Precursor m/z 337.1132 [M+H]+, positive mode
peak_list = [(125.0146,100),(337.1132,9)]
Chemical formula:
C17H21ClN2OS
Best-matching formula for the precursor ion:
C17H22ClN2OS+
Which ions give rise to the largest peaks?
125.0146 C7H6Cl+
Proposed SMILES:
CCCCCc1c(C)[nH]c(SCc2ccccc2Cl)nc1=O
Which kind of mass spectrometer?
Orbitrap ID-X
CE:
NCE 30
